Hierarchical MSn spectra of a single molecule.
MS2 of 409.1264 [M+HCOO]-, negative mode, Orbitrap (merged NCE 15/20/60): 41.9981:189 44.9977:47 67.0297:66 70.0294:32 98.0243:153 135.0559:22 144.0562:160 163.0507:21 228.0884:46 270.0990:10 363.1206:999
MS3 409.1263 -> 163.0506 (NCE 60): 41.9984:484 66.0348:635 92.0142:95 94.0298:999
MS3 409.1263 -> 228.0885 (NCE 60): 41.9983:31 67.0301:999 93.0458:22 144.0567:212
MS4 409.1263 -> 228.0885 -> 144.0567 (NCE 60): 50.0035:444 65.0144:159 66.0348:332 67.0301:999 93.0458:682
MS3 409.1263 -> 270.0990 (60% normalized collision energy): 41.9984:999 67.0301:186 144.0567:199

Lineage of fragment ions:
C19H17N6O5- -(C11H10N4O3)-> C8H7N2O2-
- Proposed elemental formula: C18H16N6O3
- In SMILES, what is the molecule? O=C(CCc1nc(-c2ccco2)no1)NCc1ccnc(-n2ccnc2)c1
